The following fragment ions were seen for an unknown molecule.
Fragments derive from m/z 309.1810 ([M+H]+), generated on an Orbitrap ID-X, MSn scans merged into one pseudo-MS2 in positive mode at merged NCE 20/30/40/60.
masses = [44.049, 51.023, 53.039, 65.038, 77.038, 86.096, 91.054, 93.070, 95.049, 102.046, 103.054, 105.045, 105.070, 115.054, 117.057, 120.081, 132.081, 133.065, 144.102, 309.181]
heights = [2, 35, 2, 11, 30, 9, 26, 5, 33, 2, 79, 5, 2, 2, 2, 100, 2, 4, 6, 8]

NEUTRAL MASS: 308.1736
FRAGMENTS: 120.081 C8H10N+, 103.054 C8H7+, 95.049 C6H7O+, 77.038 C6H5+, 51.023 C4H3+
FORMULA: C16H24N2O4
CLASS: Hybrid peptides
NP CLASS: Amino acids and Peptides; Small peptides
GROUPS: carboxylic acid; amide; alcohol; primary amine; benzene ring
SMILES: CC(C)CC(NC(=O)C(O)C(N)Cc1ccccc1)C(=O)O
NAME: Bestatin
MAIN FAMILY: Streptomycetaceae
